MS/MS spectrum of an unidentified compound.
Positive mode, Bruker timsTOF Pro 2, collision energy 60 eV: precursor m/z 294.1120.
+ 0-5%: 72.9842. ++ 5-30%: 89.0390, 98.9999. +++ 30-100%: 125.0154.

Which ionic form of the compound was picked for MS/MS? [M+H]+. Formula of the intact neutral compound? C13H16ClN5O. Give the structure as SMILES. Clc1ccc(Cn2nnnc2N2CCCOCC2)cc1.
